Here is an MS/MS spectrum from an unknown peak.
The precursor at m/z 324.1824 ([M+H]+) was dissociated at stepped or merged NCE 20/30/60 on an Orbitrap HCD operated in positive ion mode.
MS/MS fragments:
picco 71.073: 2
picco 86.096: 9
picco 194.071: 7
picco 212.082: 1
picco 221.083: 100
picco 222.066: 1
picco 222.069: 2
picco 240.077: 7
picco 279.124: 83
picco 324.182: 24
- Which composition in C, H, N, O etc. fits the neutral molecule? C18H21N5O
- Give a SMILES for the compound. CC(CN(C)C)NC(=O)c1cccc2[nH]c(-c3ccncc3)nc12
